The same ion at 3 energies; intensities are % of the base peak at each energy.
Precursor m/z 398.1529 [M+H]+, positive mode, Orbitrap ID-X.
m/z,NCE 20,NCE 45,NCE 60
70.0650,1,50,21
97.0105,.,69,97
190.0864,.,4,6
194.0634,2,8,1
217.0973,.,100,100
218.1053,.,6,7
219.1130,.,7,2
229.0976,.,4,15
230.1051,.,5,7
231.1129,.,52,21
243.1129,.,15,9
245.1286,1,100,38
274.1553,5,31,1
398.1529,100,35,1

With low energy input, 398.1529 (C21H24N3O3S+) is the prominent product ion; with high energy input, 217.0973 (C12H13N2O2+) is.
- Label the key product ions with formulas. 274.1553 C15H20N3O2+; 245.1286 C14H17N2O2+; 243.1129 C14H15N2O2+; 231.1129 C13H15N2O2+; 229.0976 C13H13N2O2+; 217.0973 C12H13N2O2+; 97.0105 C5H5S+; 70.0650 C4H8N+
- Determine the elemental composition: C21H23N3O3S
- Give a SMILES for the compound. COc1ccc(-c2cc3n(n2)CCCN(C(=O)Cc2cccs2)C3)cc1OC
